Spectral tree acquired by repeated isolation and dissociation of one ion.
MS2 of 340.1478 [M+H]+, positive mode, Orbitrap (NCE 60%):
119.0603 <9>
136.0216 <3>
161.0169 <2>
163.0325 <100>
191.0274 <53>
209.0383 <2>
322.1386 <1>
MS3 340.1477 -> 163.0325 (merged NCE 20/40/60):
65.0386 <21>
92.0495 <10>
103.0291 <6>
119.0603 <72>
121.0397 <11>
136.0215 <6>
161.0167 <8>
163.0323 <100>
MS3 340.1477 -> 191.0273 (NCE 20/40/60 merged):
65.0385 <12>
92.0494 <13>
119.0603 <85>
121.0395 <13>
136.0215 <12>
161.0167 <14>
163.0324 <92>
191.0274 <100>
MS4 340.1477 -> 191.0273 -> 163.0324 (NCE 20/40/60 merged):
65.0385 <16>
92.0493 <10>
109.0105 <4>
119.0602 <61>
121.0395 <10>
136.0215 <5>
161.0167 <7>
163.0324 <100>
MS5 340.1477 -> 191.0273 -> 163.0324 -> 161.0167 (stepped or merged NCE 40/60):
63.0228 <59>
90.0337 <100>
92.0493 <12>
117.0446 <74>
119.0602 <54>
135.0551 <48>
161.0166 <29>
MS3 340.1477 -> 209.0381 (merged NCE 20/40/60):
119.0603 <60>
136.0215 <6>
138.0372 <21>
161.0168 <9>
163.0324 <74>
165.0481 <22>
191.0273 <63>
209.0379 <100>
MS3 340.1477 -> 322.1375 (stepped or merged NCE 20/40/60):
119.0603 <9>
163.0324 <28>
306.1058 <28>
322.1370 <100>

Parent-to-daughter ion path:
C19H22N3OS+ -(C11H15NO)-> C8H7N2S+
C19H22N3OS+ -(C10H15N)-> C9H7N2OS+ -(CO)-> C8H7N2S+ -(H2)-> C8H5N2S+
C19H22N3OS+ -(H2O)-> C19H20N3S+
Question: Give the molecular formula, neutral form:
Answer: C19H21N3OS
Question: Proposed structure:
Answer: c1(N)c(C(=O)Nc2ccc(C(C)(C)C)cc2)sc2nc(C)ccc12
